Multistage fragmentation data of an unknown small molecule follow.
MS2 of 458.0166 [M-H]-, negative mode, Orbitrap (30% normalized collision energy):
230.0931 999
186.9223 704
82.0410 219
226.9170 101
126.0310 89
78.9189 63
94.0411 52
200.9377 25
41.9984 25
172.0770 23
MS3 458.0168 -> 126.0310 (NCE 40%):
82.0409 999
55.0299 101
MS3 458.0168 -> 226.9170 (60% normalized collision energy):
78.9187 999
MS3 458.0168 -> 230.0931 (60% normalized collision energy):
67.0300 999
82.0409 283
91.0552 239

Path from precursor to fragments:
C20H17BrN3O3S- -(C16H13BrOS)-> C4H4N3O2-
C20H17BrN3O3S- -(C12H13N3O2)-> C8H4BrOS-
C20H17BrN3O3S- -(C8H5BrOS)-> C12H12N3O2-
{"formula": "C20H18BrN3O3S", "smiles": "O=C(CSc1ccc(Br)cc1)Nc1cn(CCc2ccccc2)nc1C(=O)O"}
